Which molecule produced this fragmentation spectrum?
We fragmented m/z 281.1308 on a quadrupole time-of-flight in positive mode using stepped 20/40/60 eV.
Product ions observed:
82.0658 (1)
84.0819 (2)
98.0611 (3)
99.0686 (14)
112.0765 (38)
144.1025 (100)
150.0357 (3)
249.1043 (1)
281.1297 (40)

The [M+H]+ assignment implies a neutral mass of 281.1308 - 1.0073 = 280.1235 Da.
Mass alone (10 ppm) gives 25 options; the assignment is C14H17FN2O3, error +4.3 ppm, RDBE 7.
Formulas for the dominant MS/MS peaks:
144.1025 C7H14NO2+, loss of C7H4FNO
112.0765 C6H10NO+, loss of C8H8FNO2
99.0686 C5H9NO+, loss of C9H9FNO2
98.0611 C5H8NO+, loss of C9H10FNO2
Parts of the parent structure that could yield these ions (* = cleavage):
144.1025 *CN1CCOC(COC)C1
112.0765 *CC1CN(C*)CCO1
Confirmed: COCC1CN(Cc2nc3ccc(F)cc3o2)CCO1 (C14H17FN2O3).
